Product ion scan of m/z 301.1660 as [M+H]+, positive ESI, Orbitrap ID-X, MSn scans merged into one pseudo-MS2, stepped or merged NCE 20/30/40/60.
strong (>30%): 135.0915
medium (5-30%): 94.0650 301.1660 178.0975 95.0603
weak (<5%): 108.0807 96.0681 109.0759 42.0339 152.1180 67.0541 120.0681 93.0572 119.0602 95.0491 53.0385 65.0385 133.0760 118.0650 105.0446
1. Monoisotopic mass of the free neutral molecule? 300.1586
2. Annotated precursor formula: C16H21N4O2+
3. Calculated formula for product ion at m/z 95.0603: C5H7N2+
4. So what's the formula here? C16H20N4O2
5. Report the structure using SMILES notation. COc1cccc(NC(=O)NC2CCCc3nn(C)cc32)c1
